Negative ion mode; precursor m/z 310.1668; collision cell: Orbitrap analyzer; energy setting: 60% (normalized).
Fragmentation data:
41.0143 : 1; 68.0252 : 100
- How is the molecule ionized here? [M-H]-
- Monoisotopic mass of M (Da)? 311.1746
- Neutral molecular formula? C17H21N5O
- Assigned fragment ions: 68.0252 C2H2N3-
- Resolved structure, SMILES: CC(C)C(Cn1ccnn1)NC(=O)Cn1ccc2ccccc21
